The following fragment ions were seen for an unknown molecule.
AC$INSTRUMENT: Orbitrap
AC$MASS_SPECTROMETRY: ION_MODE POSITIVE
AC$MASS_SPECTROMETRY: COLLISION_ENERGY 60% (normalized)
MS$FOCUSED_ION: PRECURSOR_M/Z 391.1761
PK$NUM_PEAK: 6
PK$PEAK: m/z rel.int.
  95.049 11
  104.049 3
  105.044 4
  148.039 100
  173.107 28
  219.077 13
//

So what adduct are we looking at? [M+H]+
Mass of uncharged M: 390.1692
What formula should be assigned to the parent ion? C22H23N4O3+
Peak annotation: 219.077 C11H11N2O3+; 173.107 C11H13N2+; 148.039 C8H6NO2+
State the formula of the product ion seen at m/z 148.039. C8H6NO2+
The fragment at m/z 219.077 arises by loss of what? C11H12N2
MolecularFormula: C22H22N4O3
Number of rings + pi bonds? 14
Annotated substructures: amide, benzene ring, pyrazole
Can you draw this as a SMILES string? Cc1nn(CCNC(=O)Cn2c(=O)oc3ccccc32)c(C)c1-c1ccccc1
